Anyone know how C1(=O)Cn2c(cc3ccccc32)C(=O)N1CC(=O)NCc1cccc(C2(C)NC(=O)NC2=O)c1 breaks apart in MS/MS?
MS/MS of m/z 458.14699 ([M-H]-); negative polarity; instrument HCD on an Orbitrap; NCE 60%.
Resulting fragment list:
- ABUNDANT (above 30% of base peak): 116.05044 [C8H6N-] 199.05149 [C11H7N2O2-]
- LESS ABUNDANT (5-30%): 41.99816 [CNO-] 130.06599 [C9H8N-] 141.04587 [C9H5N2-] 183.05583 [C11H7N2O-] 195.05643 [C12H7N2O-] 213.06726 [C12H9N2O2-] 238.06247 [C13H8N3O2-]
